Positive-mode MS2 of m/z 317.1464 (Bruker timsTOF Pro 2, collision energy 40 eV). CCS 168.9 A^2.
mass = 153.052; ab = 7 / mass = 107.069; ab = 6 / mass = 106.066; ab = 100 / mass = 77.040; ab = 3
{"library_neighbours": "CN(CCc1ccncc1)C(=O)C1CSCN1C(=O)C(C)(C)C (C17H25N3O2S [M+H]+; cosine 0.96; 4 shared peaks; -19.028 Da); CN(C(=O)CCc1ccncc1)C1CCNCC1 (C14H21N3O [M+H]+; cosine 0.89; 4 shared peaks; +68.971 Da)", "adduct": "[M+H]+", "formula": "C18H18F2N2O", "precursor_ion": "C18H19F2N2O+", "fragments": "153.052 C9H7F2+", "name": "1-(2,6-difluorophenyl)-N-[2-(pyridin-4-yl)ethyl]cyclobutane-1-carboxamide", "smiles": "O=C(NCCc1ccncc1)C1(c2c(F)cccc2F)CCC1"}
